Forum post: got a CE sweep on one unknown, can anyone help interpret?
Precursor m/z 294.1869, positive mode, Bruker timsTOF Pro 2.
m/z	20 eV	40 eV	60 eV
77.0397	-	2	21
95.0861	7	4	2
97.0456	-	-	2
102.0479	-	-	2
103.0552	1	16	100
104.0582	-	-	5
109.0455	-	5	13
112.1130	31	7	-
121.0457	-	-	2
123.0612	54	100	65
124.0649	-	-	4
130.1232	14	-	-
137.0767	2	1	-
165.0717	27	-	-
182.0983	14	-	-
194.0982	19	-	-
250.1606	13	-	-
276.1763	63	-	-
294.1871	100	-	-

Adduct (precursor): [M+H]+. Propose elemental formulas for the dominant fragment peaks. 276.1763 C17H23FNO+, 250.1606 C15H21FNO+, 194.0982 C11H13FNO+, 182.0983 C10H13FNO+, 165.0717 C10H10FO+, 130.1232 C7H16NO+, 123.0612 C8H8F+, 112.1130 C7H14N+. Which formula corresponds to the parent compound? C17H24FNO2. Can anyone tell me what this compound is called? N-[(2,5-dimethyloxolan-3-yl)methyl]-3-(4-fluorophenyl)butanamide. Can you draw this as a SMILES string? CC1CC(CNC(=O)CC(C)c2ccc(F)cc2)C(C)O1.
